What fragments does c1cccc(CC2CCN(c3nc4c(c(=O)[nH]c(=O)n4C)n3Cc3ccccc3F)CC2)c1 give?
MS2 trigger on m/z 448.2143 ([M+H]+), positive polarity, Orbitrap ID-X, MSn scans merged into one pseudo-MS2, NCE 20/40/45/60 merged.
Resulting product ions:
448.2142  86 (C25H27FN5O2+); 339.1687  100 (C18H21N5O2+); 338.1609  6 (C18H20N5O2+); 268.1681  5; 248.1141  26 (C11H14N5O2+); 233.0905  4 (C10H11N5O2+); 222.0984  6 (C9H12N5O2+); 220.0828  6 (C9H10N5O2+); 194.0671  24 (C7H8N5O2+); 193.0719  8; 181.0592  10 (C6H7N5O2+); 151.0613  3 (C6H7N4O+); 138.0534  3 (C5H6N4O+); 109.0448  22 (C7H6F+); 91.0538  3 (C7H7+); 83.0289  10; 69.0447  7; 68.0368  3; 57.0137  5; 42.0339  5 (C2H4N+)
